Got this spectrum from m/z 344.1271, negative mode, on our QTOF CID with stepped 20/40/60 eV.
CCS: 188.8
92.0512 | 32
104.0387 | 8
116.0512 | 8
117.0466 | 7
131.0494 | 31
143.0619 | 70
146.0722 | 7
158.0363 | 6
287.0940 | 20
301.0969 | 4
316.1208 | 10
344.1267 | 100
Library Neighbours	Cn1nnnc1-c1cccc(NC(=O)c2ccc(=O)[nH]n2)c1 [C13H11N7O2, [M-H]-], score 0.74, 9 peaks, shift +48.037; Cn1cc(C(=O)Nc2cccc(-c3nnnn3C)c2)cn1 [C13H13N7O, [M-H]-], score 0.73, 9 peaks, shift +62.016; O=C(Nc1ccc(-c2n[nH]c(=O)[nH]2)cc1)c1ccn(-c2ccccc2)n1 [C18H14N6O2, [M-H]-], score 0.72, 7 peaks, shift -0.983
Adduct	[M-H]-
Candidate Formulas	C18H15N7O (+1.6 ppm), C16H25FNO2PS (+4.7 ppm), C12H17F2N7O3 (-5.0 ppm), C19H20FNO4 (-9.4 ppm); 65 CHNOPSFCl formulas within 10 ppm
Formula	C18H15N7O
Fragments	143.0619 C9H7N2-, 92.0512 C6H6N-
Smiles	Cn1nnnc1-c1cccc(NC(=O)c2cnn(-c3ccccc3)c2)c1
